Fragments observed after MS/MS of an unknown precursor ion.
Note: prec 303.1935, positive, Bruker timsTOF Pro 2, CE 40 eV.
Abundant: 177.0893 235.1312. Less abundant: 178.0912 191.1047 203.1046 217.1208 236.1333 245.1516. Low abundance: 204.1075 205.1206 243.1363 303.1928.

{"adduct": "[M+H]+", "neutral_mass": "302.1855", "precursor_ion": "C15H23N6O+", "formula": "C15H22N6O", "smiles": "COCCn1c(-c2ccnn2C)nnc1N1CCC=C(C)C1", "name": "1-[4-(2-methoxyethyl)-5-(1-methyl-1H-pyrazol-5-yl)-4H-1,2,4-triazol-3-yl]-5-methyl-1,2,3,6-tetrahydropyridine"}
